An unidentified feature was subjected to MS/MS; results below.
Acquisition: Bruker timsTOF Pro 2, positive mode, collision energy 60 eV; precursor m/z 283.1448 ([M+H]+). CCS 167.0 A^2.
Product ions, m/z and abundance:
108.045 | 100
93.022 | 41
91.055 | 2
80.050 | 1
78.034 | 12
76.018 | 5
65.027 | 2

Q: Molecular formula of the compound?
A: C17H18N2O2
Q: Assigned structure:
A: COc1ccc(C(=O)N2CCC(c3ccccc3)C2)nc1
